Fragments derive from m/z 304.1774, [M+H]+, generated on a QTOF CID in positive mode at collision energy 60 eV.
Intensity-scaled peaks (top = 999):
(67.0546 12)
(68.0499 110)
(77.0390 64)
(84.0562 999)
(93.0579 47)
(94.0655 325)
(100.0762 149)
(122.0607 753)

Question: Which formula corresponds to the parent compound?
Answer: C15H21N5O2
Question: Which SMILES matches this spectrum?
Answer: Cc1cc(C)[nH]c1C(=O)N1CC(OC)CC1c1nncn1C
Question: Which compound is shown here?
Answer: 3-[(2S,4R)-1-(3,5-dimethyl-1H-pyrrole-2-carbonyl)-4-methoxypyrrolidin-2-yl]-4-methyl-4H-1,2,4-triazole
